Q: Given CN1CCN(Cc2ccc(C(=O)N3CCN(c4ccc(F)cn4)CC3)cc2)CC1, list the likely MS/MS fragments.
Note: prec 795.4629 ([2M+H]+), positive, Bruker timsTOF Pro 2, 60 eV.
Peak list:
Big peaks, >30% | 398.235 217.134
Mid-size peaks, 5-30% | 298.135 179.086 97.075
Small peaks, <5% | 189.138 166.077 111.093 99.092 70.066
